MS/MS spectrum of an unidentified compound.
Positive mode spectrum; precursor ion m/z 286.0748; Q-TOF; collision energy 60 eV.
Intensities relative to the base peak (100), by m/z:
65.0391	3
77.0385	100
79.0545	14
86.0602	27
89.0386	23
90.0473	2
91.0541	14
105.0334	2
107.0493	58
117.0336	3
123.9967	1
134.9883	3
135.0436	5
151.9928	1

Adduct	[M+H]+
Neutral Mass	285.0671
Fragments	107.0493 C7H7O+, 91.0541 C7H7+, 89.0386 C7H5+, 86.0602 C4H8NO+, 77.0385 C6H5+
Formula	C12H15NO5S
Rdbe	6
Smiles	Cc1ccc(C(=O)O)cc1S(=O)(=O)N1CCOCC1
